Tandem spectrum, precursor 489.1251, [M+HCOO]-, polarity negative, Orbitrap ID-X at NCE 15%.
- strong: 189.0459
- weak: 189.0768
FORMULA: C21H21FN4O4S
SMILES: CN(C)S(=O)(=O)c1ccc(C(=O)NCCOc2ccc(-c3ccc(F)cc3)nn2)cc1
